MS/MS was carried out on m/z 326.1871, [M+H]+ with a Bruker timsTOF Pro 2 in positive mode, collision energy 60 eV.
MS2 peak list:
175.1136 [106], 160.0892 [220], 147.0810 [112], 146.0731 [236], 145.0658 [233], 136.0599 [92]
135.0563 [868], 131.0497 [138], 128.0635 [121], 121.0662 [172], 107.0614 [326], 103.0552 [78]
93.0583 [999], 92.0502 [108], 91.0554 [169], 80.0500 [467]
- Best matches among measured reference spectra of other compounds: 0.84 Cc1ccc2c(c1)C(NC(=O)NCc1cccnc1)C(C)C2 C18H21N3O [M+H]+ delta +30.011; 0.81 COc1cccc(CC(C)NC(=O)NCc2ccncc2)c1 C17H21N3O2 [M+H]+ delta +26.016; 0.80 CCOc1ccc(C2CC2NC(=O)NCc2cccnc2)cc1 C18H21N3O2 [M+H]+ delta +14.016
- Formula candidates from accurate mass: C16H24FN3O3 (-1.1 ppm), C19H23N3O2 (+2.4 ppm), C16H24F5N (-9.4 ppm), C12H28N3O5P (+9.7 ppm); 28 CHNOPSFCl formulas within 10 ppm
- MolecularFormula: C19H23N3O2
- Write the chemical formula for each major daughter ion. 146.0731 C8H8N3+, 135.0563 C7H7N2O+, 107.0614 C6H7N2+, 93.0583 C6H7N+, 80.0500 C5H6N+
- Output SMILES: COc1ccc2c(c1)CCCC2CNC(=O)NCc1ccncc1
